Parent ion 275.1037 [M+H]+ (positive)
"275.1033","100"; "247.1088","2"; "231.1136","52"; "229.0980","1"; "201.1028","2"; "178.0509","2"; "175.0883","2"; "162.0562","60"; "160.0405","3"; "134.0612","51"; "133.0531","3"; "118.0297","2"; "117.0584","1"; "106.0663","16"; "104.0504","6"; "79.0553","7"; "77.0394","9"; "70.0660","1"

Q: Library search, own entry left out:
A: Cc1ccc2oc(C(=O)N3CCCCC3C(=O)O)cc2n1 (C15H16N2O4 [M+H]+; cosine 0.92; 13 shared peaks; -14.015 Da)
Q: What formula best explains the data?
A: C14H14N2O4
Q: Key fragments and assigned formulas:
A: 231.1136 C13H15N2O2+, 162.0562 C9H8NO2+, 134.0612 C8H8NO+, 106.0663 C7H8N+, 104.0504 C7H6N+
Q: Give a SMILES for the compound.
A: Cc1ccc2oc(C(=O)N3CCCC3C(=O)O)cc2n1
Q: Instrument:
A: Bruker timsTOF Pro 2
Q: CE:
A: stepped 20/40/60 eV
Q: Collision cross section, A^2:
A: 163.4
